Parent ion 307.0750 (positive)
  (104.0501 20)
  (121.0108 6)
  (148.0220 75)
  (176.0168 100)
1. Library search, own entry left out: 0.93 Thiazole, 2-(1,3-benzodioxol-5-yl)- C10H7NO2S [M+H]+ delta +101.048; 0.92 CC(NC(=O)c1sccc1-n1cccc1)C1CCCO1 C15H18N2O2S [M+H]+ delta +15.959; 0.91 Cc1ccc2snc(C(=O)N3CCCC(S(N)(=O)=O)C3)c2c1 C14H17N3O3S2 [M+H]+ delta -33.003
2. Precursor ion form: [M+H]+
3. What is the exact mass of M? 306.0674
4. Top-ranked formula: C14H14N2O4S
5. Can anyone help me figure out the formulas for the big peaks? 176.0168 C9H6NOS+, 148.0220 C8H6NS+
6. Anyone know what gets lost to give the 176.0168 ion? C5H9NO3
7. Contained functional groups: carboxylic acid, amide, morpholine, thiophene
8. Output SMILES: O=C(O)C1CN(C(=O)c2sccc2-n2cccc2)CCO1
9. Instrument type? Bruker timsTOF Pro 2
10. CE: 40 eV
11. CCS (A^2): 158.5
